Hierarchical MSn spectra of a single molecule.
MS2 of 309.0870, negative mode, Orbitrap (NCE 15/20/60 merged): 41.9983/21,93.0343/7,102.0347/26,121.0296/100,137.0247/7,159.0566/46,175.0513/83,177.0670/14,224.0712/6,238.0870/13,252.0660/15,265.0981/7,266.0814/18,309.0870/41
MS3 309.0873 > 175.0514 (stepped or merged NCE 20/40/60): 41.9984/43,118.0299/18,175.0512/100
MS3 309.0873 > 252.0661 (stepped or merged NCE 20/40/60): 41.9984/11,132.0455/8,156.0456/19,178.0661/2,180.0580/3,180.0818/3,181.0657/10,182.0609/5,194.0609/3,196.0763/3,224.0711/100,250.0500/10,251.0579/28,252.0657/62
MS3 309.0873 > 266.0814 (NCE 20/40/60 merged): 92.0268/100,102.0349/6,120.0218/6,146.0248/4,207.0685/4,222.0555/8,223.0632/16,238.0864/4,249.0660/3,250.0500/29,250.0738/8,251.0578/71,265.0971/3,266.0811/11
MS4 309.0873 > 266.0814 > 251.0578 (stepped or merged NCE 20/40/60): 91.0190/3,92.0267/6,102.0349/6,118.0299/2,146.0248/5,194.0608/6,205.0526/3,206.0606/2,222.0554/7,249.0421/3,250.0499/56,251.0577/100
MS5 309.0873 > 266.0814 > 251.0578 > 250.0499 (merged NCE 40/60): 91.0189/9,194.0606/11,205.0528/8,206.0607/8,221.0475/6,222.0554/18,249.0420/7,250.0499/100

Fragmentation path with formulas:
C17H13N2O4- -(C8H6O2)-> C9H7N2O2-
C17H13N2O4- -(C2H3NO)-> C15H10NO3-
C17H13N2O4- -(CHNO)-> C16H12NO3- -(CH3)-> C15H9NO3- -(H)-> C15H8NO3-
Q: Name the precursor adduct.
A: [M-H]-
Q: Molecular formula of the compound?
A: C17H14N2O4
Q: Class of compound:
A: 1,4-benzodiazepines
Q: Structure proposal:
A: CN1C(=O)c2ccccc2NC(=O)C12OC2c1cccc(O)c1
Q: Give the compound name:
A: (-)-Cyclopenol
Q: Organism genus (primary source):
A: Penicillium
